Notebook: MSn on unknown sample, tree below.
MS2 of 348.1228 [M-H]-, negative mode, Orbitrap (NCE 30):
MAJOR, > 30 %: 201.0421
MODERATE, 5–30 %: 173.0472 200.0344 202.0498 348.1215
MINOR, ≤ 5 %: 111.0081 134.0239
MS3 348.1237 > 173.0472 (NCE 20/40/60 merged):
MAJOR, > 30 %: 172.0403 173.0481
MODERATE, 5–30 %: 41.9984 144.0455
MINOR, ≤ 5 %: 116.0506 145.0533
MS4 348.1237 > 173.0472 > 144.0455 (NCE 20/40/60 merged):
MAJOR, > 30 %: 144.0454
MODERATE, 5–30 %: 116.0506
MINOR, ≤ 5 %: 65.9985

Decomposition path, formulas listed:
C21H18NO4- -(C11H11O2)-> C10H7NO2- -(CHO)-> C9H6NO-
- Which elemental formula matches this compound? C21H19NO4
- SMILES: Cc1ccc(C(=O)C(C)Oc2cccc(NC(=O)c3ccco3)c2)cc1
